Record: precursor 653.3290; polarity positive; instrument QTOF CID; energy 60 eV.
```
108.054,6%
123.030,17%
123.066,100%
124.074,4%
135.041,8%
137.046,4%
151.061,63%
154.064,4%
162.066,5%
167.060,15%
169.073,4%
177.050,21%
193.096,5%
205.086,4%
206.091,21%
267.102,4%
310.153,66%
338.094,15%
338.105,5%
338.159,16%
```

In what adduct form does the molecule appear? [2M+Na]+. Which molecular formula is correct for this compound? C16H21N5O2. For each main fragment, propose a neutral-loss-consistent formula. 338.159 C16H21N5NaO2+; 151.061 C6H7N4O+; 137.046 C5H5N4O+; 124.074 C5H11NNaO+; 123.030 C4H3N4O+. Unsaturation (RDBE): 9. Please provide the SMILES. Cc1ccccc1Cc1nnn(CC(=O)NCC2CCCO2)n1.
